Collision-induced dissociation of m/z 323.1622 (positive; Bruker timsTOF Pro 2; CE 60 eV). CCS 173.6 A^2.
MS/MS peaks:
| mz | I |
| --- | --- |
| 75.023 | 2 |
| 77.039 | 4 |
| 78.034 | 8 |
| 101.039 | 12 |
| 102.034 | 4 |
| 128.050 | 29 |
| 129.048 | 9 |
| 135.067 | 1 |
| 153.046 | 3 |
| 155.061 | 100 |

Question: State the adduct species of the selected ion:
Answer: [M+H]+
Question: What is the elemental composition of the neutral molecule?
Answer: C17H18N6O
Question: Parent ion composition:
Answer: C17H19N6O+
Question: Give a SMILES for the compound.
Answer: c1n[nH]c(C2CC(OC)CN2Cc2cn3ccccc3c2C#N)n1
